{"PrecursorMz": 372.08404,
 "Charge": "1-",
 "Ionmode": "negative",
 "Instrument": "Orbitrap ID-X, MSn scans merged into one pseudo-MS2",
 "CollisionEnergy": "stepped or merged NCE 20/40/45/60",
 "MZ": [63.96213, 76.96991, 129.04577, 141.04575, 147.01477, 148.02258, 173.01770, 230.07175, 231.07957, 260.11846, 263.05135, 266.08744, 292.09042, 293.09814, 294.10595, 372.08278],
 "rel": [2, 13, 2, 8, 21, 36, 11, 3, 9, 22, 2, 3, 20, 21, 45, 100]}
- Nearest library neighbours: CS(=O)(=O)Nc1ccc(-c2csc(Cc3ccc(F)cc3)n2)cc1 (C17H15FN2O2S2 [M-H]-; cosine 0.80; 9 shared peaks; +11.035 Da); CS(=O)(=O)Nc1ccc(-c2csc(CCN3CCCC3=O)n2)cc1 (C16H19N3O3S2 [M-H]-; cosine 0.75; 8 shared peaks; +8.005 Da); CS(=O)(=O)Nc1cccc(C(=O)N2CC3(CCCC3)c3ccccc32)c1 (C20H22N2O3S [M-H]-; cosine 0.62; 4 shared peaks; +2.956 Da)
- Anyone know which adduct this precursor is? [M-H]-
- Possible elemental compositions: C18H19N3O2S2 (-1.5 ppm), C14H22ClF2NO4S (-3.5 ppm), C11H16F4N5O3P (-3.7 ppm), C11H24N3O5PS2 (+4.9 ppm); 63 CHNOPSFCl formulas within 5 ppm
- Candidate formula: C18H19N3O2S2
- Compound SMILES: CCCc1cc(-c2nc(-c3ccc(NS(C)(=O)=O)cc3)cs2)ccn1
